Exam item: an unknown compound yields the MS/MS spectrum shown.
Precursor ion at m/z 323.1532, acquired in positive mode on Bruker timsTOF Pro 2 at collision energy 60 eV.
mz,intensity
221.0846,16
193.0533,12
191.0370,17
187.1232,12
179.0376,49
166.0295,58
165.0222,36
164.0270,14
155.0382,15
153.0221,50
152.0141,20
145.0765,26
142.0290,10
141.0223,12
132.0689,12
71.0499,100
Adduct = [M+H]+
Fragments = 179.0376 C9H8ClN2+; 165.0222 C8H6ClN2+; 153.0221 C7H6ClN2+; 145.0765 C9H9N2+; 71.0499 C4H7O+
Formula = C17H23ClN2O2
Smiles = O=C(Nc1cc(Cl)ccc1N1CCCCCC1)C1CCCO1
